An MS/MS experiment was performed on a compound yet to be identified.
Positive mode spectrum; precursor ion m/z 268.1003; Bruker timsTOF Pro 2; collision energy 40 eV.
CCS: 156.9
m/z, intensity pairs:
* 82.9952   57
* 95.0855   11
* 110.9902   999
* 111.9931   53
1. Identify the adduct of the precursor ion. [M+H]+
2. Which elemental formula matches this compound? C13H17NO3S
3. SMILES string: O=C(O)CCC1CCCN(C(=O)c2ccsc2)C1
